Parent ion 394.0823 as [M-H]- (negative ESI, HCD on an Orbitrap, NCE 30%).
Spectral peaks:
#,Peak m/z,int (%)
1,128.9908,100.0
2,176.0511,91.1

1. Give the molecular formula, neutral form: C20H17ClF3NO2
2. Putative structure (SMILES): Fc1cc(C2OCCC2NC(=O)C2CC2c2c(F)cccc2F)ccc1Cl
